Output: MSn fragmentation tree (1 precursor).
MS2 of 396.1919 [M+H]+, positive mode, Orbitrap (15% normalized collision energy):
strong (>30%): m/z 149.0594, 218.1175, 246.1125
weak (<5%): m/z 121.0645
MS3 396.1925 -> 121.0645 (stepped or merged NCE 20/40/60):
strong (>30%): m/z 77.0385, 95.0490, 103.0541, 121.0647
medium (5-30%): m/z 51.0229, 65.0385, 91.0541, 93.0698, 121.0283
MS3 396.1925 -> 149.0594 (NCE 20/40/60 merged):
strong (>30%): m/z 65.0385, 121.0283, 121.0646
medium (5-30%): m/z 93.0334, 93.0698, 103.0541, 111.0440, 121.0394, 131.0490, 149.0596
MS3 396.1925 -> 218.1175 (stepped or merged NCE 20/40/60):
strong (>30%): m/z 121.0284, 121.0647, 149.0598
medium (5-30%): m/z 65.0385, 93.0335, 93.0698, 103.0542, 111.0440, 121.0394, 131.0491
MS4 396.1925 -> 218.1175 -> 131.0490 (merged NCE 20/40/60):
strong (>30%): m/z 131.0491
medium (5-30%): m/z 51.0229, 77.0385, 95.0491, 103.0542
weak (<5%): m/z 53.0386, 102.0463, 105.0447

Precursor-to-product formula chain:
C22H26N3O4+ -(C14H17N3O3)-> C8H9O+
C22H26N3O4+ -(C13H17N3O2)-> C9H9O2+
C22H26N3O4+ -(C9H10N2O2)-> C13H16NO2+ -(C4H9NO)-> C9H7O+
Q: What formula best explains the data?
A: C22H25N3O4
Q: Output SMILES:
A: CCOc1ccccc1C(=O)N1CCCC1C(=O)Nc1cccc(C(=O)NC)c1
